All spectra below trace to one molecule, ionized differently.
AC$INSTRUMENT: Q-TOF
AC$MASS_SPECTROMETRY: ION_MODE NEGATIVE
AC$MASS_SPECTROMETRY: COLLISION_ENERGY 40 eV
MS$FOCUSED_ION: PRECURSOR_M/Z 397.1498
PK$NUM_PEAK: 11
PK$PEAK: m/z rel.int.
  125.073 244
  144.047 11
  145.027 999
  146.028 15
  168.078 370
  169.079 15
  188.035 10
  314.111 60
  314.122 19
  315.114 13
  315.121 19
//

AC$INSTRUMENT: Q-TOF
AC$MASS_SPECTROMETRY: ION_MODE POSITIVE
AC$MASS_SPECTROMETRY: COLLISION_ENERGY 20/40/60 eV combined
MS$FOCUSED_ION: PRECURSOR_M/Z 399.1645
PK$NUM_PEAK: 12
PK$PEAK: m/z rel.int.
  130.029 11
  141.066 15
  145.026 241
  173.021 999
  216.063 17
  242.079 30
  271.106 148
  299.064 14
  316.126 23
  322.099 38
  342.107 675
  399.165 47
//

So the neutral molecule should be 398.1571 from 397.1498 as [M-H]-; 398.1572 from 399.1645 as [M+H]+.
- Give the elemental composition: C18H21F3N4O3
- Peak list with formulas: from the [M-H]- precursor, 168.078 C7H10N3O2-; 145.027 C7H4F3-; 125.073 C6H9N2O-
- Structure, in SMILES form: O=C(CN1CCN(C(=O)c2ccccc2C(F)(F)F)CC1)NC(=O)NC1CC1
